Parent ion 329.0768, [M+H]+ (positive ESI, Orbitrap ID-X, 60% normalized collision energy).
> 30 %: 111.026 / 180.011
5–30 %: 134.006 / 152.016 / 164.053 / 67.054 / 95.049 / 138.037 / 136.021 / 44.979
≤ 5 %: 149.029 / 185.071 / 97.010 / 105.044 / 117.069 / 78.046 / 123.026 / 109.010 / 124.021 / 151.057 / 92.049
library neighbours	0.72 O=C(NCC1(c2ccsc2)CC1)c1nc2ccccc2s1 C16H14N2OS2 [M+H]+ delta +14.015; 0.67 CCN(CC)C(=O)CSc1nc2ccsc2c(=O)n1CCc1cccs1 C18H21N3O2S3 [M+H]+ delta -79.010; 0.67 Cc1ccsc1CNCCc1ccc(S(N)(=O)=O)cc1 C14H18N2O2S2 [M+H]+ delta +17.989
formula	C17H16N2OS2
smiles	O=C(c1nc2ccccc2s1)N(CCc1cccs1)C1CC1
